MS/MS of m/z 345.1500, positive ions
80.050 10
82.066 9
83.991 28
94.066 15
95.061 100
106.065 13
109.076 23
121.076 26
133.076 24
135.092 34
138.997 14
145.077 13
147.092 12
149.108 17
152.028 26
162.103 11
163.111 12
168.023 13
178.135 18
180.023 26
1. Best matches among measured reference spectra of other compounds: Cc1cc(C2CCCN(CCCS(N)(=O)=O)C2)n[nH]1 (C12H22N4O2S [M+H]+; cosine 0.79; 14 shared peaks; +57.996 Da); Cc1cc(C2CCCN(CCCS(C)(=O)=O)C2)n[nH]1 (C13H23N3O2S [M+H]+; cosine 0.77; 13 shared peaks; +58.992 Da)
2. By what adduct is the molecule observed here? [M+H]+
3. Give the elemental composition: C16H20N6OS
4. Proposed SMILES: Cc1cc(C2CCCN(Cc3cc(=O)n4nc(C)sc4n3)C2)n[nH]1
5. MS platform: Bruker timsTOF Pro 2
6. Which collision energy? 60 eV
7. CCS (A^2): 183.6
